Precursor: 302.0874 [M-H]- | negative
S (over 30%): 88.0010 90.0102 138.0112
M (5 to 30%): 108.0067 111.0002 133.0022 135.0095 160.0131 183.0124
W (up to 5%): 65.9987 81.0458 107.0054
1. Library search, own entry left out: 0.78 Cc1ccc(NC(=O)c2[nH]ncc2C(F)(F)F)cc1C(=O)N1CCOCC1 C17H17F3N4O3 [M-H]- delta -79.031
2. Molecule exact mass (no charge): 303.0943
3. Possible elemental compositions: C11H12F3N5O2 (+1.2 ppm), C8H19ClFN5O2S (+4.9 ppm), C13H13N5O4 (-6.9 ppm); 43 CHNOPSFCl formulas within 10 ppm
4. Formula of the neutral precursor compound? C11H12F3N5O2
5. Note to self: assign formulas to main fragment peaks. 183.0124 C6HF2N4O-; 133.0022 C4F3N2-
6. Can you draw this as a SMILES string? FC(F)(F)c1cn[nH]c1-c1nc(C(C)(C)NC(C)=O)no1
7. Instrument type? Bruker timsTOF Pro 2
8. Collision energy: 60 eV
9. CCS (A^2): 163.3
